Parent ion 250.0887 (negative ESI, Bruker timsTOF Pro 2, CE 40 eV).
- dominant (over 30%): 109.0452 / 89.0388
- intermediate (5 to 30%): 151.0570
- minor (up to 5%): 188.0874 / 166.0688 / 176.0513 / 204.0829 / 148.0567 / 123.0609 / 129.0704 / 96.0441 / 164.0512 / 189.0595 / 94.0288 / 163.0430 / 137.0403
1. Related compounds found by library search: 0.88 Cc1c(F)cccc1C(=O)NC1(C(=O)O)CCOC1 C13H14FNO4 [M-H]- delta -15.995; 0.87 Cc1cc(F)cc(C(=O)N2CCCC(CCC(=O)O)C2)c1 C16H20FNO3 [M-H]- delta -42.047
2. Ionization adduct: [M-H]-
3. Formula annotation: C13H14FNO3
4. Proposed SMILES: Cc1ccc(C(=O)N(CC(=O)O)C2CC2)cc1F
